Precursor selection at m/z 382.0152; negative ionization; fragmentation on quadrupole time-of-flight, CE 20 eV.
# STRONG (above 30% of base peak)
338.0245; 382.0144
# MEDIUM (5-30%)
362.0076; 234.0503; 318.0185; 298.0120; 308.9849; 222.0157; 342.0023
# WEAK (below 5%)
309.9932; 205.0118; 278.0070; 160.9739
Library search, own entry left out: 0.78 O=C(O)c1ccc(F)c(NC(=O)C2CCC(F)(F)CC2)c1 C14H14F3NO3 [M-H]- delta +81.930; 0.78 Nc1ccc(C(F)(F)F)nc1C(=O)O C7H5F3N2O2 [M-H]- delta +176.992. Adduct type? [M-H]-. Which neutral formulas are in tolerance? C12H12F3N3O4S2 (+0.9 ppm), C11H8ClFN9O2P (+3.6 ppm), C18H7F6NS (+5.6 ppm), C14H10F5NO4S (-6.8 ppm); 178 CHNOPSFCl formulas within 10 ppm. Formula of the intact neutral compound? C12H12F3N3O4S2. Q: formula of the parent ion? C12H11F3N3O4S2-. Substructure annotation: carboxylic acid; sulfonamide; thiophene; pyrazole; trifluoromethyl. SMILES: CCn1ncc(NS(=O)(=O)c2cc(C(=O)O)sc2C)c1C(F)(F)F.
